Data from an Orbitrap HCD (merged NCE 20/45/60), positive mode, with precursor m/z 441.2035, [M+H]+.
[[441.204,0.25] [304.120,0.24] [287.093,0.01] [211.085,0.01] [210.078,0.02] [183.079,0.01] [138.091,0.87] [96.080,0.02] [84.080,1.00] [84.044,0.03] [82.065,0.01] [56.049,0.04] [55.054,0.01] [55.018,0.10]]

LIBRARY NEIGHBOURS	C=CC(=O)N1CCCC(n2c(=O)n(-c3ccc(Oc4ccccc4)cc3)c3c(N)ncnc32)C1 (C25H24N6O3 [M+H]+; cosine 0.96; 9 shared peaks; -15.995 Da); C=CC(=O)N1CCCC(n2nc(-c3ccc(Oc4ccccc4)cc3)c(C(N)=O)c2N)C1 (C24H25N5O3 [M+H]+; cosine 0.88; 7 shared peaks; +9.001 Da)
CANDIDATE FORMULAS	C25H24N6O2 (+0.3 ppm), C16H33ClN6O4S (-2.3 ppm), C13H27F2N10O3P (-2.5 ppm), C24H28N2O6 (+3.4 ppm), C20H38FO3PS2 (-4.9 ppm); 85 CHNOPSFCl formulas within 5 ppm
FORMULA	C25H24N6O2
FRAGMENTS	304.120 C17H14N5O+; 138.091 C8H12NO+; 84.080 C5H10N+; 56.049 C3H6N+; 55.018 C3H3O+
SMILES	C=CC(=O)N1CCCC(n2nc(-c3ccc(Oc4ccccc4)cc3)c3c(N)ncnc32)C1
NAME	Ibrutinib
